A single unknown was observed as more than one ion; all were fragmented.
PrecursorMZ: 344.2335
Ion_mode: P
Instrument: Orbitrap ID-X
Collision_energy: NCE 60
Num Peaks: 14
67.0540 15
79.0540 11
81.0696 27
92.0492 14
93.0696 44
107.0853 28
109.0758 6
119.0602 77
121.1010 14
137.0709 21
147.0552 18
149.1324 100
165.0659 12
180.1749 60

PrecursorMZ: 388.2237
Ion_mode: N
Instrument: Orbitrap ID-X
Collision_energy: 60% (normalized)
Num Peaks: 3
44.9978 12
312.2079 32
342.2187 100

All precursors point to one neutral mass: 343.2262 from 344.2335 as [M+H]+, 343.2255 from 388.2237 as [M+HCOO]-.
{"formula": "C20H29N3O2", "fragments": "from the [M+H]+ precursor, 180.1749 C12H22N+; 149.1324 C11H17+; 119.0602 C7H7N2+; 107.0853 C8H11+; 93.0696 C7H9+", "smiles": "CN(CC12CC3CC(CC(C3)C1)C2)C(=O)c1cn[nH]c1C1CCOC1"}
